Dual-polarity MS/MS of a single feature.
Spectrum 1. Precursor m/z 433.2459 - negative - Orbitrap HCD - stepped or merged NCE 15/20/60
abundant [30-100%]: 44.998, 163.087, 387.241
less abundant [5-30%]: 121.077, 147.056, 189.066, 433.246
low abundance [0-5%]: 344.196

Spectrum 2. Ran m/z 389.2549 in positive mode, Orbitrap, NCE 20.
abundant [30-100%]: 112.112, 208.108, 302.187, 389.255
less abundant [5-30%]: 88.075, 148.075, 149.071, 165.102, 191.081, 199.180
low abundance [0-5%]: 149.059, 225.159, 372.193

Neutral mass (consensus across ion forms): 388.2477 from 433.2459 as [M+HCOO]-, 388.2476 from 389.2549 as [M+H]+
Which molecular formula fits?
C21H32N4O3
Major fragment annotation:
from the [M+H]+ precursor, 302.187 C17H24N3O2+, 208.108 C10H14N3O2+, 191.081 C10H11N2O2+, 165.102 C9H13N2O+, 112.112 C7H14N+
SMILES:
CC(=O)Nc1cccc(CNC(=O)NCC2(N3CCOCC3)CCCCC2)c1
